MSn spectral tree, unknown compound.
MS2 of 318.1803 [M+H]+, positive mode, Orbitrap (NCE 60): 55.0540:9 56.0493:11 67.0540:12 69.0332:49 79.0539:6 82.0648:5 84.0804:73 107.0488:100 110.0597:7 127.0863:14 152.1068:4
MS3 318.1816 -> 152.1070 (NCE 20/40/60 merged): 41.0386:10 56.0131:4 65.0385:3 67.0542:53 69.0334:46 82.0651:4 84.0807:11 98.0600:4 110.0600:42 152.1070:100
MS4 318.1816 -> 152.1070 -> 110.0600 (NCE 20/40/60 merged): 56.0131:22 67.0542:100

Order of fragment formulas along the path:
C17H24N3O3+ -(C8H10N2O2)-> C9H14NO+ -(C3H6)-> C6H8NO+
Chemical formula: C17H23N3O3. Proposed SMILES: O=C(NCc1cccc(O)c1)NC1CCN(C(=O)C2CC2)CC1.
